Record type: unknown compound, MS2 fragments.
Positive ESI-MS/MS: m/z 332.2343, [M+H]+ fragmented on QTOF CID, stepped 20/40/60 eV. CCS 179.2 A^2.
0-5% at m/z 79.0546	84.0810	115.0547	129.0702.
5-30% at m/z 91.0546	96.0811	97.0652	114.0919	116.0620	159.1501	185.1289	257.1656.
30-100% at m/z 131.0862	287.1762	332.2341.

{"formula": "C19H29N3O2", "name": "3-[(2,3-dihydro-1H-inden-5-yl)methyl]-1-{[4-(dimethylamino)oxan-4-yl]methyl}urea", "smiles": "CN(C)C1(CNC(=O)NCc2ccc3c(c2)CCC3)CCOCC1"}
